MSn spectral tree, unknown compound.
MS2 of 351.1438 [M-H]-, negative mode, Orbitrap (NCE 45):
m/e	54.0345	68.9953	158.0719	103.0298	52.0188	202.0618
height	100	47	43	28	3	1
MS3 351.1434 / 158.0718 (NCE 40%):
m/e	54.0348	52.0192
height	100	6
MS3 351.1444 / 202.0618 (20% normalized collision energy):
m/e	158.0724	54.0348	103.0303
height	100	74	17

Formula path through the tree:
C17H18F3N4O-, minus C8H10F3NO gives C9H8N3-
formula: C17H19F3N4O
smiles: Cn1nc(-c2cccnc2)cc1C(=O)NC1(C(F)(F)F)CCCCC1
